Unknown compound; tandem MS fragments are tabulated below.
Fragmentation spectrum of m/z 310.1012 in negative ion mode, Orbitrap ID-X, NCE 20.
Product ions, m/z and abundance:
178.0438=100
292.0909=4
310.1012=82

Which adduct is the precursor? [M-H]-. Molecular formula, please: C17H17N3OS. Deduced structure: Cc1sc(-c2ccn[nH]2)cc1NC(=O)CCc1ccccc1. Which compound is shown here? N-[2-METHYL-5-(1H-PYRAZOL-5-YL)THIOPHEN-3-YL]-3-PHENYLPROPANAMIDE.
